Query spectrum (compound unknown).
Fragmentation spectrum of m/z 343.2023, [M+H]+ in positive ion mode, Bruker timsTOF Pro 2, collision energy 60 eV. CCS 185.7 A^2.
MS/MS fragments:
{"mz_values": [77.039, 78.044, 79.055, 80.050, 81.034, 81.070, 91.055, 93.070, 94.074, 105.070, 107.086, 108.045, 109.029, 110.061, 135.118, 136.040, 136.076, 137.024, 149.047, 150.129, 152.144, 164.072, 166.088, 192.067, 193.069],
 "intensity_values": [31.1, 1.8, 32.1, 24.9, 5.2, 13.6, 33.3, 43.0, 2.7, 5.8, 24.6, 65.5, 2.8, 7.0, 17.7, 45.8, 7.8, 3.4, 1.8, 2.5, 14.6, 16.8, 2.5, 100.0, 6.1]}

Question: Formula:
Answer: C20H26N2O3
Question: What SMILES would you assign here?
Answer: CCC(=O)Nc1ccc(O)c(C(=O)N2CC3CC4CC(C3)CC2C4)c1
Question: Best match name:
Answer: N-(3-{4-azatricyclo[4.3.1.1,3,8]undecane-4-carbonyl}-4-hydroxyphenyl)propanamide
